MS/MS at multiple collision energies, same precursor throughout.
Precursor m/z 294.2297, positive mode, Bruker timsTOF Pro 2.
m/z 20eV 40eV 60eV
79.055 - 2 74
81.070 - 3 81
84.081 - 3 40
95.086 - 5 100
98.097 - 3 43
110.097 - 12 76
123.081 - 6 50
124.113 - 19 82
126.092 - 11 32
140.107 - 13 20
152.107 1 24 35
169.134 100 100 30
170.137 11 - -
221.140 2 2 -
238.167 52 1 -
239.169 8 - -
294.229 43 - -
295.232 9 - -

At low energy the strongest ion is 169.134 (C9H17N2O+), but at high energy 95.086 (C7H11+) outgrows it.
Adduct	[M+H]+
Fragments	238.167 C11H20N5O+, 169.134 C9H17N2O+, 152.107 C9H14NO+, 140.107 C8H14NO+, 126.092 C7H12NO+, 124.113 C8H14N+, 123.081 C8H11O+, 110.097 C7H12N+
Formula	C15H27N5O
Smiles	CC(C)(C)n1ncnc1CN1CCCC(CC(N)=O)CC1
